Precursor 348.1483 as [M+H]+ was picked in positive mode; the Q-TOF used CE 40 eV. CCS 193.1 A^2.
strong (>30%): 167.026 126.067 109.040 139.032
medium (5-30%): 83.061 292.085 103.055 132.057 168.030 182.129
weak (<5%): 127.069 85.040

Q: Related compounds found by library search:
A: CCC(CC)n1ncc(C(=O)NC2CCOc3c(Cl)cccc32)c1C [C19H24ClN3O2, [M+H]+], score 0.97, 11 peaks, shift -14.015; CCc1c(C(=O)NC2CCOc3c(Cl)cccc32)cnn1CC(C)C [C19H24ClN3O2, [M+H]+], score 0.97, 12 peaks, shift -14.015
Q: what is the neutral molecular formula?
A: C18H22ClN3O2
Q: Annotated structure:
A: Cc1c(C(=O)NC2CCOc3c(Cl)cccc32)cnn1CC(C)C
